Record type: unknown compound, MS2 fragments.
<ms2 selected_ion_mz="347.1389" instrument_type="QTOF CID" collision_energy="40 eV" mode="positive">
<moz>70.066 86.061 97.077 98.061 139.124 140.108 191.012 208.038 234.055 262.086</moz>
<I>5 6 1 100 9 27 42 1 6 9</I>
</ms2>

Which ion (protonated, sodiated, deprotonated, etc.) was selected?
[M+H]+
Exact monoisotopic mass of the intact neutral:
346.1304
Fragment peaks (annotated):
191.012 C8H3F4O+; 140.108 C8H14NO+; 98.061 C5H8NO+
Give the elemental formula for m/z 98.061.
C5H8NO+
Which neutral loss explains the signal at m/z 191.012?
C8H16N2O
Do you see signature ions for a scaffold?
70.066 = pyrrolinium (proline/pyrrolidine immonium)
Formula:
C16H18F4N2O2
Anyone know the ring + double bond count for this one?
7
Canonical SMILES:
CC(CCN1CCCC1=O)NC(=O)c1cc(C(F)(F)F)ccc1F
